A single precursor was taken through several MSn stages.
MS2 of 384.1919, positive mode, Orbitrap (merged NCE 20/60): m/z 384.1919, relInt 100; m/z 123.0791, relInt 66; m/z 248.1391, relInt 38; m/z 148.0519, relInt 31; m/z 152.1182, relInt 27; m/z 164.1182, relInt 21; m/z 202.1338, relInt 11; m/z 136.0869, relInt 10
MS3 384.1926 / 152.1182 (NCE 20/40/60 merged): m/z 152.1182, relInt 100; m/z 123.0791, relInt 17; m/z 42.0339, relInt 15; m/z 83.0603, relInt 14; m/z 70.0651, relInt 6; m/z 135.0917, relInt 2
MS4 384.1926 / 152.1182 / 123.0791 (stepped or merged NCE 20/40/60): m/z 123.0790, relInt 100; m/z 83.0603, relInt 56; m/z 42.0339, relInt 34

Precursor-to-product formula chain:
C21H26N3O4+, minus C13H12O4 gives C8H14N3+, minus C2H5 gives C6H9N3+
Which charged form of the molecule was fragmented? [M+H]+
Give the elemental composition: C21H25N3O4
Predicted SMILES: CCCc1nc(C)cc(N2CC3c4cccc(OC)c4OCC3(C(=O)O)C2)n1
